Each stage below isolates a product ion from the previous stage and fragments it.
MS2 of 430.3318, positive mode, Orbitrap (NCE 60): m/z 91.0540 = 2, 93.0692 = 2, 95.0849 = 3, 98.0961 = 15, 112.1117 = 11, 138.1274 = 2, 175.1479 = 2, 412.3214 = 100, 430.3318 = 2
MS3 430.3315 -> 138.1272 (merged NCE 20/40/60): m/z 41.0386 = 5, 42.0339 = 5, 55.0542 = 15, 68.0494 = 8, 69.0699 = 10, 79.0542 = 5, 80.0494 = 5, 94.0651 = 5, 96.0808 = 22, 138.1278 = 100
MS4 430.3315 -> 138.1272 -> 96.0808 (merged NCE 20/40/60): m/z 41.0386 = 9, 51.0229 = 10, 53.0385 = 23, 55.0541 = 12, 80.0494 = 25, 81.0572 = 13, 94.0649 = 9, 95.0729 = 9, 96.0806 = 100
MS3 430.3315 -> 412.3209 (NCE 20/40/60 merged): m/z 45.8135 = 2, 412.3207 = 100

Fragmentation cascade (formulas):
C27H44NO3+ -(C18H28O3)-> C9H16N+ -(C3H6)-> C6H10N+
C27H44NO3+ -(H2O)-> C27H42NO2+
Precursor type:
[M+H]+
What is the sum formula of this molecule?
C27H43NO3
Which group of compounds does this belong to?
Steroidal alkaloids
Annotated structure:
CC1CCC2N(C1)CC1C3CC4C(CC(=O)C5CC(O)CCC54C)C3CCC1C2(C)O
